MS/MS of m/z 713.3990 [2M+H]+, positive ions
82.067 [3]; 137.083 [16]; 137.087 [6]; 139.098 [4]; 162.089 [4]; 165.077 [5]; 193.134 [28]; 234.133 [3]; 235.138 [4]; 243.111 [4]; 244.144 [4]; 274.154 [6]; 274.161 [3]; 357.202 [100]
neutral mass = 356.1961
formula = C18H24N6O2
fragments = 357.202 C18H25N6O2+; 193.134 C11H17N2O+; 137.083 C6H9N4+
smiles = COc1ccccc1N1CCN(C(=O)C2Cn3c(C)nnc3CN2)CC1
instrument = Bruker timsTOF Pro 2
collision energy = 60 eV
ccs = 282.5
